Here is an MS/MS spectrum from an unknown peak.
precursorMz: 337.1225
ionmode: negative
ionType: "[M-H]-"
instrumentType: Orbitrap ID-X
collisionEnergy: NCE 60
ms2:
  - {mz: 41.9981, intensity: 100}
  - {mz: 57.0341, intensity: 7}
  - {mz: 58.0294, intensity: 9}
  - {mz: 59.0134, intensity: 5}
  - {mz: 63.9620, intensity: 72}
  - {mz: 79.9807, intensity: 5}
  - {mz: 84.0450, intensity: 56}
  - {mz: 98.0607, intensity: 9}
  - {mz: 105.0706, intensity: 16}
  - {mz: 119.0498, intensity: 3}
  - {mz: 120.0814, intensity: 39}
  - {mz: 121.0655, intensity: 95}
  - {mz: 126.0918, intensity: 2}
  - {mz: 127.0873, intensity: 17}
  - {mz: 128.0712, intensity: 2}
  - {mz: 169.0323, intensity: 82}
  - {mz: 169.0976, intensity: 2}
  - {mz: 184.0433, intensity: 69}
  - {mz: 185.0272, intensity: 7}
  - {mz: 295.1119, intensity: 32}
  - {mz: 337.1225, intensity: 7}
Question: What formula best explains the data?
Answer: C16H22N2O4S
Question: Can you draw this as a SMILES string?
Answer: CC(=O)N1CCCC(C(=O)NS(=O)(=O)c2ccc(C)c(C)c2)C1
